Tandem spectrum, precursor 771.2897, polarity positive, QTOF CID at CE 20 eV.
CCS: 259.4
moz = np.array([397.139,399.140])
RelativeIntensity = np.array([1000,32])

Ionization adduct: [2M+Na]+
Uncharged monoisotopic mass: 374.1491
Chemical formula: C20H18N6O2
Which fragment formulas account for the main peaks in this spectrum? 397.139 C20H18N6NaO2+
